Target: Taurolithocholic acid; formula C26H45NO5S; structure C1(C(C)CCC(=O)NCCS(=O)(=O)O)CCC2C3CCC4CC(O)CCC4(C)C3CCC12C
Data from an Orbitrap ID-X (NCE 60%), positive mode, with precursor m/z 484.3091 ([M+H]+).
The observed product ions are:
161.1322 : 10,
159.1165 : 9,
149.1321 : 14,
147.1163 : 12,
145.1009 : 8,
135.1163 : 21,
133.1008 : 11,
126.0214 : 100,
121.1007 : 21,
119.0851 : 10,
109.1008 : 18,
108.0107 : 11,
107.0851 : 25,
105.0695 : 12,
95.0851 : 27,
93.0694 : 20,
85.0644 : 10,
81.0694 : 30,
79.0539 : 9,
67.0538 : 16
